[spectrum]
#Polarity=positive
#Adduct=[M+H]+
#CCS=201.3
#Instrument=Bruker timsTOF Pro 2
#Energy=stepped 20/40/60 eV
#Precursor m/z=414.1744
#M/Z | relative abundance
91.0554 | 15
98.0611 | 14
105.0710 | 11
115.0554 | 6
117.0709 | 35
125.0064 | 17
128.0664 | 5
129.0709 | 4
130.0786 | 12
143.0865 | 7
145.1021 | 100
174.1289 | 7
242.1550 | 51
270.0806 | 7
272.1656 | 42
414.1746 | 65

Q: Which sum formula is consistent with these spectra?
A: C23H27NO4S
Q: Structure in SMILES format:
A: c1cccc(C2(C)CC(NC(=O)C3(S(=O)(=O)c4ccccc4)CCOCC3)C2)c1
